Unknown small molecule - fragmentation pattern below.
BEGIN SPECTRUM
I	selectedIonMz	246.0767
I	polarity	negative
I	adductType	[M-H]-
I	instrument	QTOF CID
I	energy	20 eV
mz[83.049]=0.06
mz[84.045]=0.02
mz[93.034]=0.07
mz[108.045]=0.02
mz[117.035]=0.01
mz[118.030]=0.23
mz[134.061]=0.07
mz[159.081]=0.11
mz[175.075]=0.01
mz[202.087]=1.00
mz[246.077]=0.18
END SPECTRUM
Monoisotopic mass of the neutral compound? 247.0845. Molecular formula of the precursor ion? C13H12NO4-. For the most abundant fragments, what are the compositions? 202.087 C12H12NO2-; 134.061 C8H8NO-; 118.030 C7H4NO-; 93.034 C6H5O-. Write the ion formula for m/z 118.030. C7H4NO-. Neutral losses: CO2 (carbon dioxide) to 202.087. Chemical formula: C13H13NO4. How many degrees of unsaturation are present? 8. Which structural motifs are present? carboxylic acid, amide, benzene ring. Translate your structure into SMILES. O=C(O)C1(C(=O)NC2COc3ccccc32)CC1.
